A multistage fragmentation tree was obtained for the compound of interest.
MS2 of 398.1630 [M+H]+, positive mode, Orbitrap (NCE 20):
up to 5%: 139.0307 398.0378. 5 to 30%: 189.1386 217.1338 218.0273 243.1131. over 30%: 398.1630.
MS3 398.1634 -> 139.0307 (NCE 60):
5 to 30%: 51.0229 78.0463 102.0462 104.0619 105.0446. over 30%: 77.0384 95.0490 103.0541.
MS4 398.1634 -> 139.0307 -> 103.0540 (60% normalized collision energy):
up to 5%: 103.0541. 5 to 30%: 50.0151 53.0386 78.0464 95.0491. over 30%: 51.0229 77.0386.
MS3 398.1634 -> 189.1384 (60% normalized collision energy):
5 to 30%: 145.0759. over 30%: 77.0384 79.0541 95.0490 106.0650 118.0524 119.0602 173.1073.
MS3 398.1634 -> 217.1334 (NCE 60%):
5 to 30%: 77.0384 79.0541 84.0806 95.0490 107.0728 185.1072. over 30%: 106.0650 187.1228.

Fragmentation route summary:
C22H25ClN3O2+ -(C14H17N3O2)-> C8H8Cl+ -(ClH)-> C8H7+
C22H25ClN3O2+ -(C10H8ClNO2)-> C12H17N2+
C22H25ClN3O2+ -(C9H8ClNO)-> C13H17N2O+
1. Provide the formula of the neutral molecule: C22H24ClN3O2
2. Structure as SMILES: CN1C(=O)C2CCCCN2c2ccc(C(=O)NCCc3ccc(Cl)cc3)cc21
3. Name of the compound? N-[2-(4-CHLOROPHENYL)ETHYL]-5-METHYL-6-OXO-5H,6H,6AH,7H,8H,9H,10H-PYRIDO[1,2-A]QUINOXALINE-3-CARBOXAMIDE
